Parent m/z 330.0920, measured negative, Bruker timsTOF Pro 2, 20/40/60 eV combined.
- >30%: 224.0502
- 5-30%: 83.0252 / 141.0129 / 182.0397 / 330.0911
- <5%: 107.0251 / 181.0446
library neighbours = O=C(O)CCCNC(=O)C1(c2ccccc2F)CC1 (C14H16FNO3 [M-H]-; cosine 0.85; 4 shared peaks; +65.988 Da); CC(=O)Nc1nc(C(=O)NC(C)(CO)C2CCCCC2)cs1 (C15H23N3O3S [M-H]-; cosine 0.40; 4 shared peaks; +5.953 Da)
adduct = [M-H]-
candidate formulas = C16H17N3O3S (+0.6 ppm), C14H22NO4PS (-4.3 ppm), C12H16F2N5O2P (-5.1 ppm), C17H18NO4P (+5.8 ppm), C16H14FN3O4 (+7.4 ppm); 66 CHNOPSFCl formulas within 10 ppm
formula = C16H17N3O3S
fragments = 224.0502 C9H10N3O2S-, 182.0397 C7H8N3OS-, 141.0129 C5H5N2OS-
smiles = CC(=O)Nc1nc(C(=O)N2Cc3ccccc3OCC2C)cs1
